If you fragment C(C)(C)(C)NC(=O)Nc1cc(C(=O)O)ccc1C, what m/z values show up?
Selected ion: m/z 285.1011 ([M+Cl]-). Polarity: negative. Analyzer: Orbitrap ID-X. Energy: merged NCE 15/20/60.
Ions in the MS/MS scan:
{"moz": [106.066,150.055,195.101,249.124,285.100],
 "intensity": [11,44,3,100,2]}
